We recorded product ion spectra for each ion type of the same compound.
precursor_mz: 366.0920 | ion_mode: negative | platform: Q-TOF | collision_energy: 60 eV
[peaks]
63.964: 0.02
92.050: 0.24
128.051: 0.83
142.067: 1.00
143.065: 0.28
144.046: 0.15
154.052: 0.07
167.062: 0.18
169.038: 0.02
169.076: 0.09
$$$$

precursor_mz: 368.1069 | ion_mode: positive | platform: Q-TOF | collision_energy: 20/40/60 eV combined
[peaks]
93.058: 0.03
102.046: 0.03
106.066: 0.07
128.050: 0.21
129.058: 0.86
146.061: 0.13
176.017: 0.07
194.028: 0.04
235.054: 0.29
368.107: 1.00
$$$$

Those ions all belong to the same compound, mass 367.0993 from 366.0920 as [M-H]-, 367.0996 from 368.1069 as [M+H]+.
FORMULA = C19H17N3O3S
FRAGMENTS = from the [M+H]+ precursor, 176.017 C9H6NOS+; 146.061 C9H8NO+; 129.058 C9H7N+; 128.050 C9H6N+; 106.066 C7H8N+
SMILES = O=C1C(NS(=O)(=O)c2cccc3cnccc23)CCN1c1ccccc1
NAME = N-(2-oxo-1-phenylpyrrolidin-3-yl)isoquinoline-5-sulfonamide
